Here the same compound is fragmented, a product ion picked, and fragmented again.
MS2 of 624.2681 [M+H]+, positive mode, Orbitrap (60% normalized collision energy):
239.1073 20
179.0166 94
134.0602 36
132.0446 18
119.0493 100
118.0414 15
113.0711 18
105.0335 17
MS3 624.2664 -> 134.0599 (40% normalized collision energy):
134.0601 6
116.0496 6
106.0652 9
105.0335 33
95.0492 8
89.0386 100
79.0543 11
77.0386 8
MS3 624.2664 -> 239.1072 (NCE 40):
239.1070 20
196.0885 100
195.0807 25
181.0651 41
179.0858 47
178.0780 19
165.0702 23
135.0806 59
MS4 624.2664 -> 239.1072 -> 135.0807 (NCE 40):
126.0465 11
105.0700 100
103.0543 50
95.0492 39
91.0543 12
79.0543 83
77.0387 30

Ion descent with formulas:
C32H42N5O4S2+ -(C24H34N4O3S2)-> C8H8NO+
Question: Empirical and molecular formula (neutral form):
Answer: C32H41N5O4S2
Question: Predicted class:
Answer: Benzene and substituted derivatives / Toluenes
Question: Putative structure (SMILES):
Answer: COc1cc(C)c(Sc2cnc(NC(=O)c3ccc(CNC(C)C(C)(C)C)cc3)s2)cc1C(=O)N1CCN(C(C)=O)CC1
